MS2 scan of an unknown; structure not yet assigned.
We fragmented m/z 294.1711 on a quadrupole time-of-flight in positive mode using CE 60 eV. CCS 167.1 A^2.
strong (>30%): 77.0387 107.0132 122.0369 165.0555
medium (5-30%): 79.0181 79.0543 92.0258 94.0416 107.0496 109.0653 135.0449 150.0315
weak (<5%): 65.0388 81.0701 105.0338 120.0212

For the [M+H]+ case the neutral comes to 294.1711 - 1.0073 = 293.1638 Da.
Searched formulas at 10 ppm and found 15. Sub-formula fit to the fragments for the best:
C16H23NO4 +3.8 ppm, 100%
C11H21F2N5O2 -8.6 ppm, 41%
C9H20FN7O3 +9.1 ppm, 47%
best_formula=C16H23NO4 ppm_error=+3.8 rdbe=6
Product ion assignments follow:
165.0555 C9H9O3+, loss of C7H15NO
150.0315 C8H6O3+, loss of C8H18NO
122.0369 C7H6O2+, loss of C9H18NO2
92.0258 C6H4O+, loss of C10H20NO3
77.0387 C6H5+, loss of C10H19NO4; phenyl
Annotation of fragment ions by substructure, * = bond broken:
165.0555 *C(=O)c1ccc(OC)cc1OC
What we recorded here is 2,4-dimethoxy-N-[(1S,2S)-2-methoxycyclohexyl]benzamide, with formula C16H23NO4 and SMILES COc1ccc(C(=O)NC2CCCCC2OC)c(OC)c1.
